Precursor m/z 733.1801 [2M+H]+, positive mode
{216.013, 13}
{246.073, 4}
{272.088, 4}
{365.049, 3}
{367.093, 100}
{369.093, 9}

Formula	C17H16F2N2O3S
Smiles	CNS(=O)(=O)c1cc(C(=O)N2CCCc3cc(F)ccc32)ccc1F
Name	2-fluoro-5-(6-fluoro-1,2,3,4-tetrahydroquinoline-1-carbonyl)-N-methylbenzene-1-sulfonamide
Instrument	Bruker timsTOF Pro 2
Collision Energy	20/40/60 eV combined
Ccs	248.5
